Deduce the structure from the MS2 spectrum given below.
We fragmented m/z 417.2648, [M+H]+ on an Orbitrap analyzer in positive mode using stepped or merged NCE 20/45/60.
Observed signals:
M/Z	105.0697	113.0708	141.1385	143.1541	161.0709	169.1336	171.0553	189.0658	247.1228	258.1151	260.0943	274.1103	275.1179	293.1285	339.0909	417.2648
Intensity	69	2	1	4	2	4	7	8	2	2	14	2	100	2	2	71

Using [M+H]+, the arithmetic 417.2648 - 1.0073 gives 416.2575 Da for M.
Entry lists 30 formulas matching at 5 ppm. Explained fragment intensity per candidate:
C26H32N4O -0.2 ppm, 95%
C16H30F2N10O +0.7 ppm, 83%
C18H34ClFN8 -0.9 ppm, 82%
C20H37ClF4N2 -1.5 ppm, 55%
Top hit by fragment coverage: C26H32N4O [-0.2 ppm, RDBE 13]
Key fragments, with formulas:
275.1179 C18H15N2O+, loss of C8H18N2
260.0943 C17H12N2O+, loss of C9H21N2
171.0553 C10H7N2O+, loss of C16H26N2
169.1336 C9H17N2O+, loss of C17H16N2
143.1541 C8H19N2+, loss of C18H14N2O
105.0697 C8H9+, loss of C18H24N4O
The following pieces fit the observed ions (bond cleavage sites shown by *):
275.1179 *C(=O)c1cc(-c2ccncc2)cn1Cc1ccccc1C
260.0943 *C(=O)c1cc(-c2ccncc2)cn1Cc1ccccc1*
171.0553 *C(=O)c1cc(-c2ccncc2)cn1*
169.1336 *C(=O)N1CCN(CC(C)C)CC1
Identified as 1-{1-[(2-METHYLPHENYL)METHYL]-4-(PYRIDIN-4-YL)-1H-PYRROLE-2-CARBONYL}-4-(2-METHYLPROPYL)PIPERAZINE (C26H32N4O); SMILES: Cc1ccccc1Cn1cc(-c2ccncc2)cc1C(=O)N1CCN(CC(C)C)CC1
